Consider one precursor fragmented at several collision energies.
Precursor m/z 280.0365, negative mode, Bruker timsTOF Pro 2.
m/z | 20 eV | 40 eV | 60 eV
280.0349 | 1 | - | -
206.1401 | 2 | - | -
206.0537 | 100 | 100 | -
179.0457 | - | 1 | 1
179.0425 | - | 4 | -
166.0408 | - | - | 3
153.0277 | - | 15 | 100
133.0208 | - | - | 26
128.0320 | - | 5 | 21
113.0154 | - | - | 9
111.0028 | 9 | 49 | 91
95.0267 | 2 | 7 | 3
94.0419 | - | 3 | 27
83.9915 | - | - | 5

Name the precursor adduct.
[M-H]-
Elemental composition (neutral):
C12H9F2N3OS
Please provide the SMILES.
S(CC(=O)Nc1ccc(F)c(F)c1)c1ncccn1
